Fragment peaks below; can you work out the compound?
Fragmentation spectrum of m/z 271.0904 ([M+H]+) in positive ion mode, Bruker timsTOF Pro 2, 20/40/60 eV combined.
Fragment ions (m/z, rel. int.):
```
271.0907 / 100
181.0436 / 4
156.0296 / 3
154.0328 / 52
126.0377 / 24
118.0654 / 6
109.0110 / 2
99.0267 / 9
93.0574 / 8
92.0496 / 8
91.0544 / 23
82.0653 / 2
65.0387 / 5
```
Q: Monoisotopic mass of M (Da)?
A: 270.0827
Q: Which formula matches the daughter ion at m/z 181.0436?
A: C8H9N2OS+
Q: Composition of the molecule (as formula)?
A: C15H14N2OS
Q: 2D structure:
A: Cc1cccc(Oc2ncnc3sc(C)c(C)c23)c1
